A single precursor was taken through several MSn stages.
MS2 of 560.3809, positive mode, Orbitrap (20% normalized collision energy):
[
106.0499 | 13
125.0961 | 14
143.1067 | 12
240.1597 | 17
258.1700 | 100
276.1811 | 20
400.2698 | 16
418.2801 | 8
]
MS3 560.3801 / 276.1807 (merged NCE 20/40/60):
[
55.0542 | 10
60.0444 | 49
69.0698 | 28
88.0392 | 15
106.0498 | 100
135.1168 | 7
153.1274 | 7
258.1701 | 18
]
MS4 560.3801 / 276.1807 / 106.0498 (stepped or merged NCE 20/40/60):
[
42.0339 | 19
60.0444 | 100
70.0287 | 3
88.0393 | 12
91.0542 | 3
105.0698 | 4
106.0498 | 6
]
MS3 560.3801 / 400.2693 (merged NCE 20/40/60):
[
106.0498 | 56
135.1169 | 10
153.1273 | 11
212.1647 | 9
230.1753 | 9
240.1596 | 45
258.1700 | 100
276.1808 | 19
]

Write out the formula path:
C29H54NO9+, minus C16H28O4 gives C13H26NO5+, minus C10H18O2 gives C3H8NO3+
C29H54NO9+, minus C8H16O3 gives C21H38NO6+
{"adduct": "[M+H]+", "formula": "C29H53NO9", "class": "Carboxylic acids and derivatives / Amino acids, peptides, and analogues", "smiles": "CC(C)CCCCC(CC(=O)NC(CO)C(=O)O)OC(=O)CC(CCC(C)C)OC(=O)CC(O)CCC(C)C"}
